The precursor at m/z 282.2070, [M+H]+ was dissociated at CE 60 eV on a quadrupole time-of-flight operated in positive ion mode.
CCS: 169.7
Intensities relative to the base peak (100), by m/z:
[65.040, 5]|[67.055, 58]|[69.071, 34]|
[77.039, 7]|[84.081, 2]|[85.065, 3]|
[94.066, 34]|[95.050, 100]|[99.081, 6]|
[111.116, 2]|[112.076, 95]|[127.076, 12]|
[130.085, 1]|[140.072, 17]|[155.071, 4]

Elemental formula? C16H27NO3
Inferred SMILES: C1(C)(NC(=O)C2CCC(C(=O)OC)C2)CCC(C)CC1
